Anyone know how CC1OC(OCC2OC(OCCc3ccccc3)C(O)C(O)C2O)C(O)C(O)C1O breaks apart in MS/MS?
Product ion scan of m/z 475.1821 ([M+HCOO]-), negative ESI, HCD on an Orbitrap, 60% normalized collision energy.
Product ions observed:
44.9978:58[CHO2-] 59.0135:100[C2H3O2-] 71.0135:24[C3H3O2-] 73.0292:44[C3H5O2-] 85.0292:12[C4H5O2-] 87.0085:12[C3H3O3-] 101.0241:17[C4H5O3-] 115.0398:13[C5H7O3-]
